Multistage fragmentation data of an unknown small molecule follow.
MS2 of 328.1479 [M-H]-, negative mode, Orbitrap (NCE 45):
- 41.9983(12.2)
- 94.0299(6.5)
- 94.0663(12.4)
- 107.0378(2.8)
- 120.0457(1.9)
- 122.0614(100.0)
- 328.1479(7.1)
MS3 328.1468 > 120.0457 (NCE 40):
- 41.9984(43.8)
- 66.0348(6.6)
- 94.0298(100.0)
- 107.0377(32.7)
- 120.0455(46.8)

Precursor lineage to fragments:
C18H19FN3O2- -(C11H13FN2O)-> C7H6NO-
Molecular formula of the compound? C18H20FN3O2. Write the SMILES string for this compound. O=C(NC1CCN(c2ccccc2F)C1)c1cc(CC)[nH]c(=O)c1.
